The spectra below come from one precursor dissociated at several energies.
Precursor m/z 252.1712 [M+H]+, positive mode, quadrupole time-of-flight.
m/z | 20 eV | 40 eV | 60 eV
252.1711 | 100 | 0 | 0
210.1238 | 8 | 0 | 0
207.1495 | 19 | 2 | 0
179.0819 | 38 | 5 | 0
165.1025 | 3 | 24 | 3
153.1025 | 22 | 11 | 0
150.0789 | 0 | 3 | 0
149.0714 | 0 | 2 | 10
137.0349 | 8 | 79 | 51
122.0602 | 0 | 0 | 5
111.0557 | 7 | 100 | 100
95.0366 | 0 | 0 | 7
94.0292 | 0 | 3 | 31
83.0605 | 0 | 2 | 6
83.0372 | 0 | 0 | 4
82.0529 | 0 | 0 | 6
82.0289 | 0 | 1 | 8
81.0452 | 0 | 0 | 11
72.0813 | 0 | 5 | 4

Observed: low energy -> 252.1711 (C13H22N3O2+) base peak; high energy -> 111.0557 (C5H7N2O+) base peak.
1. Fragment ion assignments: 207.1495 C12H19N2O+; 179.0819 C9H11N2O2+; 165.1025 C9H13N2O+; 153.1025 C8H13N2O+; 137.0349 C6H5N2O2+; 111.0557 C5H7N2O+; 94.0292 C5H4NO+; 81.0452 C4H5N2+
2. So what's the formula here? C13H21N3O2
3. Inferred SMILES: CCCOc1cncc(NC(=O)C(N)C(C)C)c1
